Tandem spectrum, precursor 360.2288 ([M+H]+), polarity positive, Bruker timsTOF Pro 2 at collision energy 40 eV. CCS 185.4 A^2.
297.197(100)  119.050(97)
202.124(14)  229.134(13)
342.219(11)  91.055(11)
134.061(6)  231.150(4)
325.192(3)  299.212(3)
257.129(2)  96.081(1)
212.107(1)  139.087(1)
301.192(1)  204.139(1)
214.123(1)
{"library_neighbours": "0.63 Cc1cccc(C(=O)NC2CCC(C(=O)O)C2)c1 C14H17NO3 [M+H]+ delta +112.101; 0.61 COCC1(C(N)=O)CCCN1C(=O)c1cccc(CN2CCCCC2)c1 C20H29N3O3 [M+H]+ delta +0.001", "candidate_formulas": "C20H29N3O3 (+1.8 ppm), C15H29F4N3O2 (+5.4 ppm), C20H32ClF2N (+6.7 ppm); 28 CHNOPSFCl formulas within 10 ppm", "formula": "C20H29N3O3", "neutral_losses": "H2O (water) to 342.219", "diagnostic_ions": "91.055 = benzyl/tropylium", "smiles": "NC(=O)CC1(O)CCCN(Cc2cccc(C(=O)N3CCCCC3)c2)C1"}
